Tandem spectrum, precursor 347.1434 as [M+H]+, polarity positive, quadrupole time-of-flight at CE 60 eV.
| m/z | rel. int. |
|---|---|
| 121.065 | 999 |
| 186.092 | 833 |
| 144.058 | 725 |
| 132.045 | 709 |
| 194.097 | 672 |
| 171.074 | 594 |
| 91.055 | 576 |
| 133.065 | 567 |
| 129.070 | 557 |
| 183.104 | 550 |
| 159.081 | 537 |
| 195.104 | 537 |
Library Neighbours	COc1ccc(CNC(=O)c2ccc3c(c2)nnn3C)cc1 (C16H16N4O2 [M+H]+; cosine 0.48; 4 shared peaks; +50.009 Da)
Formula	C18H22N2O3S
Smiles	COc1ccc(C2(c3nc(CS(C)=O)no3)CC3(CCC3)C2)cc1
